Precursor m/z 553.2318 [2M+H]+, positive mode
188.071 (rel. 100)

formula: C14H16N2O4
fragments: 188.071 C11H10NO2+
smiles: CNC(=O)COC(=O)c1ccc(N2CCCC2=O)cc1
name: (methylcarbamoyl)methyl 4-(2-oxopyrrolidin-1-yl)benzoate
instrument: Bruker timsTOF Pro 2
collision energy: 60 eV
